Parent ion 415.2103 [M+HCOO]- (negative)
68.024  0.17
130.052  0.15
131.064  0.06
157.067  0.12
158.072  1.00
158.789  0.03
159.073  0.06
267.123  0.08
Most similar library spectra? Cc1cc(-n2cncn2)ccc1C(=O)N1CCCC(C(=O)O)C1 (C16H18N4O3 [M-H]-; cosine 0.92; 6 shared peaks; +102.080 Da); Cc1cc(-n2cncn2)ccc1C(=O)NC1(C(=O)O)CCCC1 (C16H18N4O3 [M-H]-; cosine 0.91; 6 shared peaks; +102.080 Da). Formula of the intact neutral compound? C19H26N6O2. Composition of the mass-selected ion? C20H27N6O4-. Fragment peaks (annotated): 158.072 C9H8N3-, 157.067 C11H9O-, 68.024 C2H2N3-. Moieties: amide, tertiary amine, benzene ring, piperidine. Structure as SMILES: Cc1cc(C(=O)NC2CCN(CC(=O)N(C)C)CC2)ccc1-n1cncn1. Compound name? N-{1-[(dimethylcarbamoyl)methyl]piperidin-4-yl}-3-methyl-4-(1H-1,2,4-triazol-1-yl)benzamide. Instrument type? Bruker timsTOF Pro 2. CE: 60 eV. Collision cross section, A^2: 210.3.
